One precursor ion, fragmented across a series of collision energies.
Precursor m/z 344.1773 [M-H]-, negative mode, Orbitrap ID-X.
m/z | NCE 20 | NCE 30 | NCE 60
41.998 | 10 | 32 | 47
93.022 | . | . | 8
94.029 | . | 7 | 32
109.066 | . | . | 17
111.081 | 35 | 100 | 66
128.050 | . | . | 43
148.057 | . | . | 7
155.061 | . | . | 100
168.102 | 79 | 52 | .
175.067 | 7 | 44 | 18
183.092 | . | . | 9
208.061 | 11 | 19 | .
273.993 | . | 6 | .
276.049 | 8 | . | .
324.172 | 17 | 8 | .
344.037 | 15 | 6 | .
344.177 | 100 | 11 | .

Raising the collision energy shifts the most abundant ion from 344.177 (C19H23FN3O2-) to 155.061 (C10H7N2-).
{"formula": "C19H24FN3O2", "smiles": "Cn1cc(-c2ccc(F)c(C(=O)NCC3(C)CCCCC3O)c2)cn1", "name": "2-fluoro-N-[(2-hydroxy-1-methylcyclohexyl)methyl]-5-(1-methyl-1H-pyrazol-4-yl)benzamide"}
